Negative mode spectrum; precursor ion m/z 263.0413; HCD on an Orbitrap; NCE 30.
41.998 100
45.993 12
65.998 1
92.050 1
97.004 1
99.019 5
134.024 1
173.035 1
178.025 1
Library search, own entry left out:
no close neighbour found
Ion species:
[M-H]-
From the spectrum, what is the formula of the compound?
C10H8N4O5
Annotated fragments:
99.019 C3H3N2O2-; 45.993 NO2-; 41.998 CNO-
Structure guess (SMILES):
O=C1CN(N=CC=Cc2ccc([N+](=O)[O-])o2)C(=O)N1
Name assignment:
Furagin
